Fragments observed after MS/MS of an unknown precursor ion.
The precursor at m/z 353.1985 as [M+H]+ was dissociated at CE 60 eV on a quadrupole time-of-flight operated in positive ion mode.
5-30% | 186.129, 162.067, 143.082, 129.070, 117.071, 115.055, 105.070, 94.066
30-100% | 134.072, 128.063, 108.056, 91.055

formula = C20H24N4O2
groups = alcohol; tertiary amine; benzene ring; piperidine; pyrazole
smiles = Cn1cc(-c2cc(CN3CCCC(CO)(c4ccccc4)C3)on2)cn1
name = (1-{[3-(1-methyl-1H-pyrazol-4-yl)-1,2-oxazol-5-yl]methyl}-3-phenylpiperidin-3-yl)methanol
